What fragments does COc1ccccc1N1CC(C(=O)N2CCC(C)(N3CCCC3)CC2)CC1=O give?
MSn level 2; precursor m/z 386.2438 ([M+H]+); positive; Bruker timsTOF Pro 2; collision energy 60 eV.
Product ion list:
mz,intensity
72.0813,14
84.0812,9
91.0546,4
93.0575,6
98.0967,3
106.0656,5
108.0815,3
118.0659,4
120.0451,68
121.0528,100
130.0656,6
134.0608,10
135.0686,5
136.0764,88
147.0694,6
162.0919,10
Ion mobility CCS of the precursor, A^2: 185.5
